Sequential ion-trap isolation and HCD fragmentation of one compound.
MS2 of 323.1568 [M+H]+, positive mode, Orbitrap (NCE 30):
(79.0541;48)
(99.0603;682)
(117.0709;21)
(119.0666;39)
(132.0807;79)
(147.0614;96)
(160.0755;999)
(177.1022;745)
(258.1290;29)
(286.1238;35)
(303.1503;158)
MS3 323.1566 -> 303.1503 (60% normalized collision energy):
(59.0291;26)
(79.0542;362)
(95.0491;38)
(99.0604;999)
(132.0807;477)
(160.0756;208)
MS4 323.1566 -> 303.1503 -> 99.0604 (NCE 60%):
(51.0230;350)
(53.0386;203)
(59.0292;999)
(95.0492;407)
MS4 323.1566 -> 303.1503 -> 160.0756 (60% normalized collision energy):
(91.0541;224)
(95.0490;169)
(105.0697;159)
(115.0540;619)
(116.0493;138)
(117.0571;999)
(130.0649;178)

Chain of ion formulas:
C17H21F2N2O2+ -(FH)-> C17H20FN2O2+ -(C11H12N2O2)-> C6H8F+
C17H21F2N2O2+ -(FH)-> C17H20FN2O2+ -(C7H10FNO)-> C10H10NO+
What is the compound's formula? C17H20F2N2O2. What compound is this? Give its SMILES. NC(=O)C1Cc2ccccc2N(C(=O)C2CCCC(F)(F)C2)C1.
